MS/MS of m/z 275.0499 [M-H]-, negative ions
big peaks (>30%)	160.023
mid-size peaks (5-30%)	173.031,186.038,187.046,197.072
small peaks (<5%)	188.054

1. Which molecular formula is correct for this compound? C13H12N2O3S
2. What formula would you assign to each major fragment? 160.023 C9H6NS-
3. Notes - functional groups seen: carboxylic acid; amide; pyridine; thiophene
4. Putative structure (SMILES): CC(NC(=O)c1ccc(-c2cccnc2)s1)C(=O)O
5. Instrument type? Bruker timsTOF Pro 2
6. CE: 40 eV
7. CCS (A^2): 169.6
